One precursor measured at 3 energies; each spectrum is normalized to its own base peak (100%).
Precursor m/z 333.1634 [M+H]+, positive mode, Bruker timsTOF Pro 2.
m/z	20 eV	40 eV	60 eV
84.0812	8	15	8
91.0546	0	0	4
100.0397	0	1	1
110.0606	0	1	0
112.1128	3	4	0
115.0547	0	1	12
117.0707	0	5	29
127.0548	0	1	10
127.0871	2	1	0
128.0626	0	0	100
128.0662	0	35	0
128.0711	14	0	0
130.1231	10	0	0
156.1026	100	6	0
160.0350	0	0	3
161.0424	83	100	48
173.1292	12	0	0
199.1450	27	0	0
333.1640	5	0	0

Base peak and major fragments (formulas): 199.1450 C10H19N2O2+; 173.1292 C8H17N2O2+; 161.0424 C10H9S+; 156.1026 C8H14NO2+; 128.0711 C6H10NO2+; 84.0812 C5H10N+
Neutral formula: C18H24N2O2S
Identify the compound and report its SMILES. N(C(=O)N1CCC(OCC)CC1)C(C)c1csc2ccccc12
Record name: N-[1-(1-benzothiophen-3-yl)ethyl]-4-ethoxypiperidine-1-carboxamide
